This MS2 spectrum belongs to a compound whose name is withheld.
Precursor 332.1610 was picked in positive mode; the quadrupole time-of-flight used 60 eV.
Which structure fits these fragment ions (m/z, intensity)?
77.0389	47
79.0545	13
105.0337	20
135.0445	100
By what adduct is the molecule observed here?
[M+H]+
MolecularFormula:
C17H21N3O4
Any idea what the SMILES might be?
CCCc1noc(CCCC(=O)NCc2ccc3c(c2)OCO3)n1
Name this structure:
N-[(1,3-dioxaindan-5-yl)methyl]-4-(3-propyl-1,2,4-oxadiazol-5-yl)butanamide
